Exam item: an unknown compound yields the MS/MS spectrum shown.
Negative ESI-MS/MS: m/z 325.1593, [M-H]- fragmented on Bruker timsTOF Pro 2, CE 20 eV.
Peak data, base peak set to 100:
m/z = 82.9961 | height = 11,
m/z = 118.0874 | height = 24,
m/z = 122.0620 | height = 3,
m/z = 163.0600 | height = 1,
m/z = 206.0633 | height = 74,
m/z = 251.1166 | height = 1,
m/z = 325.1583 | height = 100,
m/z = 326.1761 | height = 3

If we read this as [M-H]-, the neutral should be 325.1593 + 1.0073 = 326.1666 Da.
38 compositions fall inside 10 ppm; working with C16H26N2O3S (+0.5 ppm; RDBE 5).
Can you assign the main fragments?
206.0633 C11H12NOS-, loss of C5H13NO2
122.0620 C7H8NO-, loss of C9H17NO2S
118.0874 C5H12NO2-, loss of C11H13NOS
82.9961 C4H3S-, loss of C12H22N2O3
The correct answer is 1-[cyclopentyl(thiophen-2-yl)methyl]-3-(2-hydroxy-3-methoxypropyl)-3-methylurea, C16H26N2O3S, SMILES c1ccc(C(NC(=O)N(C)CC(O)COC)C2CCCC2)s1.
